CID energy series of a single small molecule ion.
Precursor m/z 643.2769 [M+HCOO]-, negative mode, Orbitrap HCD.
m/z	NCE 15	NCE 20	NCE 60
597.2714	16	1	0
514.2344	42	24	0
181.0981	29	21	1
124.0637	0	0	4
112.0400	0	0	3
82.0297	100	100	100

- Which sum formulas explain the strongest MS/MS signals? 597.2714 C31H38FN4O7-; 514.2344 C30H32N3O5-; 181.0981 C9H13N2O2-; 82.0297 C4H4NO-
- Neutral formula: C31H39FN4O7
- 2D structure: CCOC(=O)C=CC(CC1CCNC1=O)NC(=O)C(CC(=O)C(NC(=O)c1cc(C)on1)C(C)C)Cc1ccc(F)cc1
- Identity: Rupintrivir
